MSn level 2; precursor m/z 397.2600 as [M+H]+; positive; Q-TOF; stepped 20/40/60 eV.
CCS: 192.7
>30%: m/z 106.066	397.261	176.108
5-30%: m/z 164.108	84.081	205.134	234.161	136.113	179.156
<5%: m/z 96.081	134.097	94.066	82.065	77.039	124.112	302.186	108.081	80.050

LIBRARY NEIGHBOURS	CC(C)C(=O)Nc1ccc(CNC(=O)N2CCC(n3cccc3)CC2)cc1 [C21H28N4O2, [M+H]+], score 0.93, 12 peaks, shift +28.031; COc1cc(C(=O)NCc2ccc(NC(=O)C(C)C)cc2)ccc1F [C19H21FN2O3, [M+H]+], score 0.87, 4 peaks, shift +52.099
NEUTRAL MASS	396.2525
FORMULA	C23H32N4O2
PRECURSOR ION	C23H33N4O2+
RDBE	10
NAME	4-(2,5-dimethyl-1H-pyrrol-1-yl)-N-{[4-(2-methylpropanamido)phenyl]methyl}piperidine-1-carboxamide
SMILES	Cc1ccc(C)n1C1CCN(C(=O)NCc2ccc(NC(=O)C(C)C)cc2)CC1
